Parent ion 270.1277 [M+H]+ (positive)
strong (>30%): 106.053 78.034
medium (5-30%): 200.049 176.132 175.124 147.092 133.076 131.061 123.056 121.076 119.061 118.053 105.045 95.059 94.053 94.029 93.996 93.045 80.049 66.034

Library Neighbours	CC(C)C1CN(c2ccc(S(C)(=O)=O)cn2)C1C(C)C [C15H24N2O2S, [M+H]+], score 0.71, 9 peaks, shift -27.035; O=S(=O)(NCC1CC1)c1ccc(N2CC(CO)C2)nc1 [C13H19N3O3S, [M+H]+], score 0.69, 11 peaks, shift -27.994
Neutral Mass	269.1198
Formula	C12H19N3O2S
Fragments	119.061 C7H7N2+; 106.053 C6H6N2+; 94.053 C5H6N2+; 80.049 C5H6N+; 78.034 C5H4N+
Groups	sulfonamide; pyridine
Smiles	c1cc(S(=O)(=O)NC)cnc1N1CCCCCC1
Instrument	Bruker timsTOF Pro 2
Collision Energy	60 eV
Ccs	162.5
